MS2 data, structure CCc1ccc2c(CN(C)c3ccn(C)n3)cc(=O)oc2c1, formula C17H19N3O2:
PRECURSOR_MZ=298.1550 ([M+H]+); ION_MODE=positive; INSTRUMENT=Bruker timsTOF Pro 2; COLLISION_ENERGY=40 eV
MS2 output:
110.072[100%][C5H8N3+] 111.079[86%] 159.081[38%][C11H11O+] 240.114[26%][C14H14N3O+] 83.061[19%][C4H7N2+] 96.056[13%][C4H6N3+] 124.088[12%][C6H10N3+] 255.137[11%] 95.061[11%][C5H7N2+] 175.076[10%][C11H11O2+] 82.053[10%][C4H6N2+] 131.086[8%][C10H11+] 81.045[8%][C4H5N2+] 188.084[6%] 254.130[5%][C15H16N3O+] 124.051[5%]
